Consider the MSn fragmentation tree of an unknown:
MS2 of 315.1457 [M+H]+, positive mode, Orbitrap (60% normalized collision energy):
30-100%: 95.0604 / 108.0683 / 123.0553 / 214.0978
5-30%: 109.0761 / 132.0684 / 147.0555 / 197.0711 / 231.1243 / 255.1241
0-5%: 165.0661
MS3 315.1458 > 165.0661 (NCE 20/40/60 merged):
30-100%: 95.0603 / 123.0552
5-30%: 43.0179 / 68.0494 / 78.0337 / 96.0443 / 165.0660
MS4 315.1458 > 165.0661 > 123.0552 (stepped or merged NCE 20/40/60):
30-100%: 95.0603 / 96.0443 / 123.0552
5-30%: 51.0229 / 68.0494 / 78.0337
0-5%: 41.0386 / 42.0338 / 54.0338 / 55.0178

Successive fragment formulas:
C16H19N4O3+ -(C8H10N2O)-> C8H9N2O2+ -(C2H2O)-> C6H7N2O+
Question: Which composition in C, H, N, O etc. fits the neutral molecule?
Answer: C16H18N4O3
Question: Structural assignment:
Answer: CC(=O)Nc1ccc(Oc2ccc(NC(C)=O)c(N)c2)cc1N
